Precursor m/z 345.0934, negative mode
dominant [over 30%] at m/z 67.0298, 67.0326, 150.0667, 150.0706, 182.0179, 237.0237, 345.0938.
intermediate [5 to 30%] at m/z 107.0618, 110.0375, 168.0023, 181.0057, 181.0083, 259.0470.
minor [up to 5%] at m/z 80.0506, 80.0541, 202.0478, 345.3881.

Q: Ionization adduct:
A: [M-H]-
Q: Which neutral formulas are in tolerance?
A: C12H13F3N6O3 (+1.6 ppm), C17H16ClFN4O (+2.9 ppm), C9H17F3N6O3S (-8.1 ppm), C10H21F2N4O3PS (-9.6 ppm); 93 CHNOPSFCl formulas within 10 ppm
Q: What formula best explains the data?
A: C17H16ClFN4O
Q: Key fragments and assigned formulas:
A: 237.0237 C11H7ClFN2O-; 150.0667 C7H8N3O-; 67.0298 C3H3N2-
Q: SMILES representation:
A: O=C(NCCc1c[nH]c2c(F)cc(Cl)cc12)c1ccnn1C1CC1
Q: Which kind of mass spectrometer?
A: Bruker timsTOF Pro 2
Q: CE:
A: 40 eV
Q: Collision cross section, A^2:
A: 174.5
